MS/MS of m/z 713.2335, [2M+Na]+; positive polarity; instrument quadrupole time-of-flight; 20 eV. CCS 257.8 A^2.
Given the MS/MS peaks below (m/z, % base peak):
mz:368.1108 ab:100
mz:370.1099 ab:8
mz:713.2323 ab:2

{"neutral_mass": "345.1210", "formula": "C16H21F2NO3S"}
